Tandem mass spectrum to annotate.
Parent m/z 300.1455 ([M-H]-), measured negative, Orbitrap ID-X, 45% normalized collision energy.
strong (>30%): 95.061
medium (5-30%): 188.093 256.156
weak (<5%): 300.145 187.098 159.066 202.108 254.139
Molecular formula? C15H19N5O2. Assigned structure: OC(=O)C1CCCN(c2ccc(-n3nc(C)cc3C)nn2)C1.
